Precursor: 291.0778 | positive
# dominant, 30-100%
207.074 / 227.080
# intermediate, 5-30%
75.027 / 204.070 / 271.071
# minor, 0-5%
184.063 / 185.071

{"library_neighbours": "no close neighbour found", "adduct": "[M+H]+", "neutral_mass": "290.0701", "candidate_formulas": "C12H13F3N2OS (+1.6 ppm), C17H10N2O3 (+4.8 ppm), C14H14N2O3S (-6.9 ppm), C14H14ClF3O (+6.9 ppm); 55 CHNOPSFCl formulas within 10 ppm", "formula": "C12H13F3N2OS", "neutral_losses": "FH (hydrogen fluoride) to 271.071", "smiles": "CC(CNc1cc(C#N)ccc1C(F)(F)F)S(C)=O", "name": "3-[(2-methanesulfinylpropyl)amino]-4-(trifluoromethyl)benzonitrile", "instrument": "Bruker timsTOF Pro 2", "collision_energy": "20 eV", "ccs": "160.1"}
